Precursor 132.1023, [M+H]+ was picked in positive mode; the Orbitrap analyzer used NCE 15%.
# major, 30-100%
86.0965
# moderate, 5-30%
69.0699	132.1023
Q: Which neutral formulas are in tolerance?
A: C6H13NO2 (+3.0 ppm)
Q: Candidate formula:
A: C6H13NO2
Q: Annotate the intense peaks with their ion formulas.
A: 86.0965 C5H12N+, 69.0699 C5H9+
Q: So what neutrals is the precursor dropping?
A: CH2O2 (formic acid (or H2O + CO)) to 86.0965
Q: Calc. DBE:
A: 1
Q: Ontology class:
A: Organic acids and derivatives > Carboxylic acids and derivatives > Amino acids, peptides, and analogues
Q: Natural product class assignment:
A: Amino acids and Peptides / Small peptides
Q: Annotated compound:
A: D-Isoleucine
Q: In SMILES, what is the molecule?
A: C(C)(CC)C(N)C(=O)O
